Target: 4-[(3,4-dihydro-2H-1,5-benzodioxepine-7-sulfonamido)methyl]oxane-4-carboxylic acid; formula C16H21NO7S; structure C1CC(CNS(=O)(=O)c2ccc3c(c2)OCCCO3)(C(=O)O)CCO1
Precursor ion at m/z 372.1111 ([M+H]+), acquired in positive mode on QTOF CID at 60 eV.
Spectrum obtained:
MEDIUM, 5-30% | 178.078 / 93.071 [C7H9+] / 81.016
LARGE, above 30% of base peak | 165.071 / 160.088 / 157.072 [C7H11NO3+] / 149.061 [C9H9O2+] / 130.066 / 111.043 [C6H7O2+] / 107.013 [C6H3O2+]
